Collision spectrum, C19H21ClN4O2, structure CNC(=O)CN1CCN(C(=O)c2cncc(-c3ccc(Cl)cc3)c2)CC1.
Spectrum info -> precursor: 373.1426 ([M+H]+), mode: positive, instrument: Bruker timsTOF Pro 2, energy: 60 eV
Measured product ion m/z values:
[
99.092(3) <C5H11N2+>
125.038(3)
126.047(9)
152.050(26) <C11H6N+>
153.058(58) <C11H7N+>
161.016(24)
162.013(12)
180.057(2)
188.027(100) <C11H7ClN+>
216.022(9) <C12H7ClNO+>
]
CCS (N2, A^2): 204.1
